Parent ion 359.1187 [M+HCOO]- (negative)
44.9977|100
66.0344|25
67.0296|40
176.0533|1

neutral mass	314.1201
formula	C16H18N4OS
precursor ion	C17H19N4O3S-
fragments	67.0296 C3H3N2-, 66.0344 C4H4N-
smiles	O=C(CC(c1ccsc1)n1cccc1)NCCn1cccn1
name	N-[2-(1H-pyrazol-1-yl)ethyl]-3-(1H-pyrrol-1-yl)-3-(thiophen-3-yl)propanamide
instrument	Orbitrap ID-X
collision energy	NCE 60%
